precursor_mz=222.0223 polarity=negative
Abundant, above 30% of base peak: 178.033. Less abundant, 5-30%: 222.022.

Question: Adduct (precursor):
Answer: [M-H]-
Question: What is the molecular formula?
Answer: C10H9NO3S
Question: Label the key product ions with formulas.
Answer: 178.033 C9H8NOS-
Question: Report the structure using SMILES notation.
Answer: CC1Sc2ccc(C(=O)O)cc2NC1=O
Question: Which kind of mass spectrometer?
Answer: Orbitrap ID-X
Question: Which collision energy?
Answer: NCE 20
